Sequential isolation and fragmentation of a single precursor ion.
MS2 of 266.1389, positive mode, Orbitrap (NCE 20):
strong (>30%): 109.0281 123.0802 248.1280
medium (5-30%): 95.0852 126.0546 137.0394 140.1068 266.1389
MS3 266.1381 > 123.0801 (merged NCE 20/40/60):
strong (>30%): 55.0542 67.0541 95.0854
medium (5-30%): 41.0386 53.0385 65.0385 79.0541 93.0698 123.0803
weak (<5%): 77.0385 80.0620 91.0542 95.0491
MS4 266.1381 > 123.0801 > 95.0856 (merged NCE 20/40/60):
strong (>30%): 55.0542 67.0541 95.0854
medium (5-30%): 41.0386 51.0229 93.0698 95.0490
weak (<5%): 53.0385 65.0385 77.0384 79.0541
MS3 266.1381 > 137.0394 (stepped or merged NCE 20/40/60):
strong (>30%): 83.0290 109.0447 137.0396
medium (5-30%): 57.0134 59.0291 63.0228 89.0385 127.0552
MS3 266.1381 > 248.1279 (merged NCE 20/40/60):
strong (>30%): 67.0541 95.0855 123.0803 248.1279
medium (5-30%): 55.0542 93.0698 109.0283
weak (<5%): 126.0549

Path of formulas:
C14H20NO4+ -(C6H9NO3)-> C8H11O+ -(CO)-> C7H11+
C14H20NO4+ -(H2O)-> C14H18NO3+
Identify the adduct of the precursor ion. [M+H]+. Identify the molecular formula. C14H19NO4. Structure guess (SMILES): Cc1occc1C(=O)NC1CCCCCC1C(=O)O.
